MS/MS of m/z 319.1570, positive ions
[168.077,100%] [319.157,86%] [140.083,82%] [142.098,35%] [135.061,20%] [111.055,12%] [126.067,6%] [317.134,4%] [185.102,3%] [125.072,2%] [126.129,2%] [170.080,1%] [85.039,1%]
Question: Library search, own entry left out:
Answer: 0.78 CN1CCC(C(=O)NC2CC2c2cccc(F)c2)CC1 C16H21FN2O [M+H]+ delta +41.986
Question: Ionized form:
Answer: [M+H]+
Question: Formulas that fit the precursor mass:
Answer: C16H19FN4O2 (+1.6 ppm), C13H23ClF4N2 (+3.6 ppm), C19H26S2 (+6.7 ppm); 37 CHNOPSFCl formulas within 10 ppm
Question: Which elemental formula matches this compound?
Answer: C16H19FN4O2
Question: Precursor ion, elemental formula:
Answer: C16H20FN4O2+
Question: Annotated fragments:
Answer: 168.077 C7H10N3O2+; 142.098 C6H12N3O+; 135.061 C9H8F+; 126.067 C5H8N3O+; 111.055 C5H7N2O+
Question: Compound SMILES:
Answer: O=C(NC1CC1c1ccc(F)cc1)N1CCN2C(=O)NCC2C1
Question: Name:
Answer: N-[(1R,2S)-2-(4-fluorophenyl)cyclopropyl]-3-oxo-octahydroimidazo[1,5-a]pyrazine-7-carboxamide
Question: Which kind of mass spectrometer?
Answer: Bruker timsTOF Pro 2
Question: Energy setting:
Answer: 20 eV
Question: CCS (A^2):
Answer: 173.7
